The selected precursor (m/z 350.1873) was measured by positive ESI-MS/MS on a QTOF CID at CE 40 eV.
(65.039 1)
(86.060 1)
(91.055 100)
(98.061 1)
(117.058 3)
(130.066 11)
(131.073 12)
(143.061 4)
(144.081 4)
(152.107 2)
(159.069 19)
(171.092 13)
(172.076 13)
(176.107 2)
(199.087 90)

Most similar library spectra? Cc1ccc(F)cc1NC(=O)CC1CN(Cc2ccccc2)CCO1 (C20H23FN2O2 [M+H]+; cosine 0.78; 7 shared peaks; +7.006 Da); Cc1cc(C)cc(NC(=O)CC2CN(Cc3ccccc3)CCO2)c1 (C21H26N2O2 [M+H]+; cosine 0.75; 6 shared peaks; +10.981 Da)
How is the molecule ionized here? [M+H]+
Deduce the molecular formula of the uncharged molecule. C21H23N3O2
Formula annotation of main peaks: 199.087 C12H11N2O+, 172.076 C11H10NO+, 171.092 C11H11N2+, 159.069 C10H9NO+, 143.061 C9H7N2+, 131.073 C9H9N+, 130.066 C9H8N+, 91.055 C7H7+
Structure, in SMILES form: N#CCc1ccc(NC(=O)CC2CN(Cc3ccccc3)CCO2)cc1
